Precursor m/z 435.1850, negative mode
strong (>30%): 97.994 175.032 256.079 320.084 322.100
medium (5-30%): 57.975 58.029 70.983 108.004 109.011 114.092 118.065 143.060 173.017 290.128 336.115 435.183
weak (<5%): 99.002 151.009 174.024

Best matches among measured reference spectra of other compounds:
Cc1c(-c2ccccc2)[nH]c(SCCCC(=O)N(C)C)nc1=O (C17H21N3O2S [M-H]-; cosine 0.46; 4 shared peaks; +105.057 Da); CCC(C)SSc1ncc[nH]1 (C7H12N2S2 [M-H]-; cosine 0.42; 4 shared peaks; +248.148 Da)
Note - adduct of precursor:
[M-H]-
Possible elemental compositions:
C21H32ClF3N2S (-0.9 ppm), C24H28N4O2S (-2.3 ppm), C22H22F2N8 (-2.9 ppm), C17H34F2O8S (-4.5 ppm); 85 CHNOPSFCl formulas within 5 ppm
Elemental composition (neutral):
C24H28N4O2S
What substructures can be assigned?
amide; thioether; benzene ring; imidazole
Structural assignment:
Cc1ccc(CNC(=O)c2ccc(-n3ccnc3SCC(=O)NC(C)(C)C)cc2)cc1
Instrument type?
Orbitrap ID-X, MSn scans merged into one pseudo-MS2
Energy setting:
NCE 20/30/40/60 merged
